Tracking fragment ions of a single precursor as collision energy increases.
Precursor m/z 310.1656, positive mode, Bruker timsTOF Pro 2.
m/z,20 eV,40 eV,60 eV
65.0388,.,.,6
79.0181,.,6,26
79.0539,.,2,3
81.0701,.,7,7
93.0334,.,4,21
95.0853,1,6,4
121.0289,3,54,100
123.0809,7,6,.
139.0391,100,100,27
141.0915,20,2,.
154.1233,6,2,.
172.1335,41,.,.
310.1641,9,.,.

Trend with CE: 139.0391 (C7H7O3+) dominant early, 121.0289 (C7H5O2+) dominant late.
Fragmented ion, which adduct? [M+H]+
Formula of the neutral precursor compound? C16H23NO5
Inferred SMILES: Cc1oc(CN(C)C(=O)CCC2CCC(C)O2)cc1C(=O)O
What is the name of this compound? 2-methyl-5-{[N-methyl-3-(5-methyloxolan-2-yl)propanamido]methyl}furan-3-carboxylic acid
